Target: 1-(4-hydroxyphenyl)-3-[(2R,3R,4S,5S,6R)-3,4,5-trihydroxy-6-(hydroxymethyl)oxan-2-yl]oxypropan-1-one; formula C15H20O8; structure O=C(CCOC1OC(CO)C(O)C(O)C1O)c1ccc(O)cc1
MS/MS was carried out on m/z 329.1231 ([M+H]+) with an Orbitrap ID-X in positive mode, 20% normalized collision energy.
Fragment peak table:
Tall (over 30%): 167.070 [C9H11O3+]
Medium (5 to 30%): 73.028 [C3H5O2+] 121.028 [C7H5O2+] 149.060 [C9H9O2+]
Short (up to 5%): 95.049 [C6H7O+]
